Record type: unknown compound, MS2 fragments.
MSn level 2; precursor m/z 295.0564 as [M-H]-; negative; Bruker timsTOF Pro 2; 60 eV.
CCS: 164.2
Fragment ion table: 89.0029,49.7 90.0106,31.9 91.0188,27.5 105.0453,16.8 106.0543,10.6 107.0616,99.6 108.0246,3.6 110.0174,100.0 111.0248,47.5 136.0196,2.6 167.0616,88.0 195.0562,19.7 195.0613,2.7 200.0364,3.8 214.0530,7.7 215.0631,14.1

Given [M-H]-, one obtains M = 295.0564 + 1.0073 = 296.0637 Da.
Accurate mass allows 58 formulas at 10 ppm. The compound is C13H13FN2O3S (+2.0 ppm, 8 rings plus double bonds).
Explaining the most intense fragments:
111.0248 C6H4FO-, loss of C7H8N2O2S
110.0174 C6H3FO-, loss of C7H9N2O2S
107.0616 C6H7N2-, loss of C7H5FO3S
90.0106 C6H2O-, loss of C7H10FN2O2S
89.0029 C6HO-, loss of C7H11FN2O2S
Confirmed: COc1cc(S(=O)(=O)Nc2ccc(C)nc2)ccc1F (C13H13FN2O3S).
